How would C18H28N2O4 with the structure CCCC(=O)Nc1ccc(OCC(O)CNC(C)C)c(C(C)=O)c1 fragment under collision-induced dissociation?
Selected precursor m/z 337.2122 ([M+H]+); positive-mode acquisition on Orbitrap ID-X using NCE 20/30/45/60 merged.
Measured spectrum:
above 30% of base peak | 116.107 [C6H14NO+]; 337.212 [C18H29N2O4+]; 56.049 [C3H6N+]; 72.081 [C4H10N+]
5-30% | 98.096 [C6H12N+]; 74.060 [C3H8NO+]; 319.202 [C18H27N2O3+]; 260.128 [C15H18NO3+]; 218.118 [C13H16NO2+]; 148.076 [C9H10NO+]
below 5% | 110.060; 58.065 [C3H8N+]; 120.081 [C8H10N+]; 180.102 [C10H14NO2+]; 43.054 [C3H7+]; 222.113 [C12H16NO3+]
